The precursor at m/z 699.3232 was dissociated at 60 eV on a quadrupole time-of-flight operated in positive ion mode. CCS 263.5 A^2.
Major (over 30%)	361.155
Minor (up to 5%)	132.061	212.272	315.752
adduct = [2M+Na]+
formula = C17H26N2O3S
